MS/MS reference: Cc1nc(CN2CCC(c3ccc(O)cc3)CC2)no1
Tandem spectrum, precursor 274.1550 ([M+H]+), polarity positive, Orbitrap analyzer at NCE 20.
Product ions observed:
> 30 % at m/z 190.1226.
5–30 % at m/z 274.1551; 70.0650.
≤ 5 % at m/z 44.0495; 215.1180; 95.0603.
